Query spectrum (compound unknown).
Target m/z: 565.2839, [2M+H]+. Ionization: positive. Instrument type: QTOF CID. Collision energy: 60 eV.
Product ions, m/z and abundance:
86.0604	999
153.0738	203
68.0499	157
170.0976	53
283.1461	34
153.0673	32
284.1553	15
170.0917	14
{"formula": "C14H19FN2O3", "name": "(2R,4R)-N-[2-(3-fluoro-4-methoxyphenyl)ethyl]-4-hydroxypyrrolidine-2-carboxamide", "smiles": "COc1ccc(CCNC(=O)C2CC(O)CN2)cc1F"}
